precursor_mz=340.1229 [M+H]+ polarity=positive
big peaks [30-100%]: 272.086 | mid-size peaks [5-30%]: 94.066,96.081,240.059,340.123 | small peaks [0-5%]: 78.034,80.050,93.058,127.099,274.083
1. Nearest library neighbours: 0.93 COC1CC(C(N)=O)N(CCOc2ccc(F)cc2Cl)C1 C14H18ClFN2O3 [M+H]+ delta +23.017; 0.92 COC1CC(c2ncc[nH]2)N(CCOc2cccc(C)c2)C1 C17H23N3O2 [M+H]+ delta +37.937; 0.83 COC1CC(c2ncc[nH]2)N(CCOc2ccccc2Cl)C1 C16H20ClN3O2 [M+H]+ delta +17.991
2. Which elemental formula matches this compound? C16H19ClFN3O2
3. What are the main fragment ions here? 272.086 C13H16ClFNO2+, 240.059 C12H12ClFNO+, 96.081 C6H10N+
4. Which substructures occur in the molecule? methoxy, tertiary amine, benzene ring, pyrrolidine, imidazole, aryl fluoride, aryl chloride
5. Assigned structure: COC1CC(c2ncc[nH]2)N(CCOc2ccc(F)cc2Cl)C1
6. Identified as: 2-[(4R)-1-[2-(2-chloro-4-fluorophenoxy)ethyl]-4-methoxypyrrolidin-2-yl]-1H-imidazole
7. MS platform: Bruker timsTOF Pro 2
8. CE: stepped 20/40/60 eV
9. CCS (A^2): 173.2
